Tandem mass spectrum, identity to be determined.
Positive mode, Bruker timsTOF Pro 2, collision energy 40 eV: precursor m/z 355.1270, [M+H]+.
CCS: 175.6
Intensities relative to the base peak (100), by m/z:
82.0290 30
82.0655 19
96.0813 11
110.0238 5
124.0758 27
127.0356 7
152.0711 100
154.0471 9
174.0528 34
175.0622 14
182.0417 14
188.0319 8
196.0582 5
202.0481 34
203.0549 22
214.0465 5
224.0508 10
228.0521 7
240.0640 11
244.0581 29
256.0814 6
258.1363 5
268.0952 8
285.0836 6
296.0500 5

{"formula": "C17H17F3N2O3", "groups": "amide; benzene ring; trifluoromethyl", "smiles": "Cc1noc(C(C)C)c1C(=O)N1CCOc2c1cccc2C(F)(F)F"}
